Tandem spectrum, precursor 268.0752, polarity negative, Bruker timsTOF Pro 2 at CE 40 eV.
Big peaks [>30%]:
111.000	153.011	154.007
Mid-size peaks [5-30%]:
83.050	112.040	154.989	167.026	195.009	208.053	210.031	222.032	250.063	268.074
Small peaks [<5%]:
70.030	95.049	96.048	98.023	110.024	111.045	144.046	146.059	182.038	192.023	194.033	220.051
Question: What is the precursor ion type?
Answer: [M-H]-
Question: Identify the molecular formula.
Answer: C13H16ClNO3
Question: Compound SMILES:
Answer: O=C(NC1(CCO)CCOC1)c1ccc(Cl)cc1
Question: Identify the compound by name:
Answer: 4-chloro-N-[3-(2-hydroxyethyl)oxolan-3-yl]benzamide
